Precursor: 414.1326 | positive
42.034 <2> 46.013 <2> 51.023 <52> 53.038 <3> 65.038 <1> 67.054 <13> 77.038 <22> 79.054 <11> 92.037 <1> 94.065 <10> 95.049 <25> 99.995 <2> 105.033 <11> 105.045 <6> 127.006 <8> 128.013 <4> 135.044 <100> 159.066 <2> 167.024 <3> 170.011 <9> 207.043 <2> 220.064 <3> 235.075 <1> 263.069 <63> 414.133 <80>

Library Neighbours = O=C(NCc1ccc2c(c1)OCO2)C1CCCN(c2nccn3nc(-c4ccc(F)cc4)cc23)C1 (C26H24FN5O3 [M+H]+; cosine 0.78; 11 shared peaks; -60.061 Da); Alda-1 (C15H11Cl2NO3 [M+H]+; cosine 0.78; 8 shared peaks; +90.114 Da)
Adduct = [M+H]+
Candidate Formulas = C20H20ClN5O3 (-0.3 ppm), C15H23ClF3N5OS (-2.6 ppm), C18H19N7O3S (-4.1 ppm); 89 CHNOPSFCl formulas within 5 ppm
Formula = C20H20ClN5O3
Precursor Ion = C20H21ClN5O3+
Groups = amide, benzene ring, pyridine, piperidine, aryl chloride
Smiles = C1CC(C(=O)NCc2ccc3c(c2)OCO3)CN(c2nnc3c(Cl)cccn23)C1
Name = N-[(2H-1,3-BENZODIOXOL-5-YL)METHYL]-1-{8-CHLORO-[1,2,4]TRIAZOLO[4,3-A]PYRIDIN-3-YL}PIPERIDINE-3-CARBOXAMIDE
Instrument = Orbitrap ID-X, MSn scans merged into one pseudo-MS2
Collision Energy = merged NCE 20/40/45/60
